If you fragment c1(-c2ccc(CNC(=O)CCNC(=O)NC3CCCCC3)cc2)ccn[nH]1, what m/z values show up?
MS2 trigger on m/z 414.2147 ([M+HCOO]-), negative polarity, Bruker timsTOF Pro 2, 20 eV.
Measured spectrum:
226.0986:18 "C13H12N3O-";243.1249:41 "C13H15N4O-";269.1040:72 "C14H13N4O2-";368.2087:100 "C20H26N5O2-"
